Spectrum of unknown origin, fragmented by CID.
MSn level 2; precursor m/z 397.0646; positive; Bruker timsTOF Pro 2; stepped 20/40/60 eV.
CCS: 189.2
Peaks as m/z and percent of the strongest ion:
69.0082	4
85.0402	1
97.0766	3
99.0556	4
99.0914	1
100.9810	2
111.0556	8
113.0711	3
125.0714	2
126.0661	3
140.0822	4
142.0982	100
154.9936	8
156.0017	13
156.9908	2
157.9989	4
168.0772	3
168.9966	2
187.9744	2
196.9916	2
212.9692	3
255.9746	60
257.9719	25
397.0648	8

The [M+H]+ assignment implies a neutral mass of 397.0646 - 1.0073 = 396.0573 Da.
Formula: C15H14ClFN6O2S, +0.4 ppm, RDBE 11 (one of 234 candidates at 10 ppm).
Main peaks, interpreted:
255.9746 C9H4ClFN3OS+, loss of C6H11N3O
212.9692 C8H3ClFN2S+, loss of C7H12N4O2
142.0982 C6H12N3O+, loss of C9H3ClFN3OS
140.0822 C6H10N3O+, loss of C9H5ClFN3OS
111.0556 C5H7N2O+, loss of C10H8ClFN4OS
99.0556 C4H7N2O+, loss of C11H8ClFN4OS
69.0082 C2HN2O+, loss of C13H14ClFN4OS
Identified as N-[5-(4-chloro-2-fluorophenyl)-1,3,4-thiadiazol-2-yl]-3-oxo-octahydroimidazo[1,5-a]pyrazine-7-carboxamide (C15H14ClFN6O2S); SMILES: O=C(Nc1nnc(-c2ccc(Cl)cc2F)s1)N1CCN2C(=O)NCC2C1
